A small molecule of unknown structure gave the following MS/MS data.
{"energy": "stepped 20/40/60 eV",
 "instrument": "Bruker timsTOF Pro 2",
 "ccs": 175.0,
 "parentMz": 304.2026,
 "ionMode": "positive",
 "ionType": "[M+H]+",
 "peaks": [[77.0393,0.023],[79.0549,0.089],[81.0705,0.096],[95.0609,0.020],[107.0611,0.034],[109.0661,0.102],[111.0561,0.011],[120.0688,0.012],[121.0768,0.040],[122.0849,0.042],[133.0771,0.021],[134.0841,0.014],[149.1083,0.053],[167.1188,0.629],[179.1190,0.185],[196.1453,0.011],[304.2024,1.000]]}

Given [M+H]+, one obtains M = 304.2026 - 1.0073 = 303.1953 Da.
Within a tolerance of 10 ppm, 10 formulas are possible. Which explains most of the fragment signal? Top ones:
C14H26FN3O3 -1.6 ppm, 72%
C17H25N3O2 +2.1 ppm, 99%
C10H22FN9O +7.2 ppm, 99%
C14H29N3O2S -9.0 ppm, 72%
Result: C17H25N3O2 (+2.1 ppm, RDBE 7). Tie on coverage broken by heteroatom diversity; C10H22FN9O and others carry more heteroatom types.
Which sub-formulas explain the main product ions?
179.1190 C10H15N2O+, loss of C7H11NO
167.1188 C9H15N2O+, loss of C8H11NO
149.1083 C9H13N2+, loss of C8H13NO2
122.0849 C7H10N2+, loss of C10H16NO2
109.0661 C7H9O+, loss of C10H17N3O
81.0705 C6H9+, loss of C11H17N3O2
79.0549 C6H7+, loss of C11H19N3O2
Pieces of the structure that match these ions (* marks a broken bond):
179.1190 *CC1CCCOC1c1nccn1C
167.1188 *C1CCCOC1c1nccn1C
109.0661 *C(=O)C(C)=C1CCC1
81.0705 *C(C)=C1CCC1
Our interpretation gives 2-cyclobutylidene-N-{[(2R,3S)-2-(1-methyl-1H-imidazol-2-yl)oxan-3-yl]methyl}propanamide (C17H25N3O2): CC(C(=O)NCC1CCCOC1c1nccn1C)=C1CCC1
